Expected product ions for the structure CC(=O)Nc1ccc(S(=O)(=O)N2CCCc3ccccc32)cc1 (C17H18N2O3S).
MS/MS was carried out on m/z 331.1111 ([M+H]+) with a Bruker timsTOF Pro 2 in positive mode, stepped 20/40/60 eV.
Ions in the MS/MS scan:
{"ions": {"65.0389": 0.175,"92.0501": [0.167, "C6H6N+"],"93.0342": 0.203,"108.0452": 0.382,"132.0816": [0.770, "C9H10N+"],"134.0608": [0.646, "C8H8NO+"],"198.0225": [1.000, "C8H8NO3S+"],"331.1114": [0.292, "C17H19N2O3S+"]}}
